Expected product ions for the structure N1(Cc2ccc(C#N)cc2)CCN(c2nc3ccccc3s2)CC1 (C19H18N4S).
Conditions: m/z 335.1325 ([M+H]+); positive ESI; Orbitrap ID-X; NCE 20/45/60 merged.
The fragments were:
tall at m/z 151.0320; 335.1316.
medium at m/z 116.0490; 136.0211; 150.0242; 163.0319; 177.0478; 199.0976.
short at m/z 68.0491; 150.0370; 164.0398.
